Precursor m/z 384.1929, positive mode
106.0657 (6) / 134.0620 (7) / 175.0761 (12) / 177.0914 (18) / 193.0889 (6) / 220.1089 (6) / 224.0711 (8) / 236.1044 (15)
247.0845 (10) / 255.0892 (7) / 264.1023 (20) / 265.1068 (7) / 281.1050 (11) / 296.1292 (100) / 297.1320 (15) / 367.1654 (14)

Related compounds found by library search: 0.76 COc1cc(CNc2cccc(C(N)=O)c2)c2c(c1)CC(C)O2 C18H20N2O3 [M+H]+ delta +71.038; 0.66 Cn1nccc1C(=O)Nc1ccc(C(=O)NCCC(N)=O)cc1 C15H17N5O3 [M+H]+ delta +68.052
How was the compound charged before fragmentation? [M+H]+
Exact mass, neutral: 383.1845
Which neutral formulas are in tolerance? C21H25N3O4 (+2.9 ppm), C15H27F2N3O6 (-3.0 ppm), C19H27F2N3OS (+3.5 ppm), C11H26ClF4N7O (+8.5 ppm); 66 CHNOPSFCl formulas within 10 ppm
Empirical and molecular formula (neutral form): C21H25N3O4
Structure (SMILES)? COc1cc(CNc2cccc(C(=O)N(C)CC(N)=O)c2)c2c(c1)CC(C)O2
Molecule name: 2-[1-(3-{[(5-methoxy-2-methyl-2,3-dihydro-1-benzofuran-7-yl)methyl]amino}phenyl)-N-methylformamido]acetamide
MS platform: Bruker timsTOF Pro 2
Which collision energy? stepped 20/40/60 eV
Collision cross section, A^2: 193.1
